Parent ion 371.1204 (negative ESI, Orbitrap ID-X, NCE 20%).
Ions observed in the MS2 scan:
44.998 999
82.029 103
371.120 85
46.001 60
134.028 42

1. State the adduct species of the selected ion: [M+Cl]-
2. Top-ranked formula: C17H24N2O3S
3. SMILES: O=C(NC(c1ccccc1)C1CCCC1)N1CCS(=O)(=O)CC1
